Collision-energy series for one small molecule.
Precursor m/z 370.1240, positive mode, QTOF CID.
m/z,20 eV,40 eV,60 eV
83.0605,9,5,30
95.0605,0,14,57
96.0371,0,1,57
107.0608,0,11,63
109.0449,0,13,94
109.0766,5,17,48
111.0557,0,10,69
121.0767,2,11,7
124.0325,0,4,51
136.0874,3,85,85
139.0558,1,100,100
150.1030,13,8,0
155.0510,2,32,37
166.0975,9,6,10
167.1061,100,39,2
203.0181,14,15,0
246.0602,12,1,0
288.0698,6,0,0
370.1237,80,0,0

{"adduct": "[M+H]+", "formula": "C16H20FN3O4S", "smiles": "COc1ccc(S(=O)(=O)N2CCOC(c3cnn(C)c3)C2)c(C)c1F"}
